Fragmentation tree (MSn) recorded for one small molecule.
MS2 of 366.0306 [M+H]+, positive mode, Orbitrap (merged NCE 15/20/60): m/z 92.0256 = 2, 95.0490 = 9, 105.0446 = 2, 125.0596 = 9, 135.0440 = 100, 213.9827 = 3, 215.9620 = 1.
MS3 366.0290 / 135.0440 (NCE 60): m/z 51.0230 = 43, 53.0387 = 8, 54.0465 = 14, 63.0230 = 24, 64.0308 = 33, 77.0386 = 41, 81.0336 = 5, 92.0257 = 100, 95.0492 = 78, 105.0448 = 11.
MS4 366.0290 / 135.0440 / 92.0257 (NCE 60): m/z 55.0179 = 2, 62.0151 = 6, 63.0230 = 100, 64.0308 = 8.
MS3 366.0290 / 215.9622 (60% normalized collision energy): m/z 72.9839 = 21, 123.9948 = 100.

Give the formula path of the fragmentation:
C17H14Cl2NO4+, minus C9H7Cl2NO2 gives C8H7O2+, minus C2H3O gives C6H4O+
C17H14Cl2NO4+, minus C9H10O2 gives C8H4Cl2NO2+
Question: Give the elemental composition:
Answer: C17H13Cl2NO4
Question: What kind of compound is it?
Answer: Organooxygen compounds / Carbonyl compounds
Question: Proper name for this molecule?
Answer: YK-4-279
Question: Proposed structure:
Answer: COc1ccc(C(=O)CC2(O)C(=O)Nc3c(Cl)ccc(Cl)c32)cc1
